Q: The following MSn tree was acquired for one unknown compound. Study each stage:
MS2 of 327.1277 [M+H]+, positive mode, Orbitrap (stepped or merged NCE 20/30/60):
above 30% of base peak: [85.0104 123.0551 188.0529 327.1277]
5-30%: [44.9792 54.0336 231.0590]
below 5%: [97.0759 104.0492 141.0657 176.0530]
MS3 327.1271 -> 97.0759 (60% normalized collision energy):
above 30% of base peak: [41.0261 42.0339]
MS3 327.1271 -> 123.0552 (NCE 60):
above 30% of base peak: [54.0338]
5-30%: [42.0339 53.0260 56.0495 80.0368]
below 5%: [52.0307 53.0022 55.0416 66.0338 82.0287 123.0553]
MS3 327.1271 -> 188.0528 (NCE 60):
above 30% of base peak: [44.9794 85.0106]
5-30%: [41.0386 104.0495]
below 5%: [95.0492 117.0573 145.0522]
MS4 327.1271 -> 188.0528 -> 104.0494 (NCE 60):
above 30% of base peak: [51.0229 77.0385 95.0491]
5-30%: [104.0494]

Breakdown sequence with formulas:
C17H19N4OS+ -(C12H10N2OS)-> C5H9N2+
C17H19N4OS+ -(C11H12N2S)-> C6H7N2O+
C17H19N4OS+ -(C6H9N3O)-> C11H10NS+
1. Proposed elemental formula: C17H18N4OS
2. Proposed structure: Cc1cc(C(=O)NCCc2csc(-c3ccccc3)n2)n(C)n1
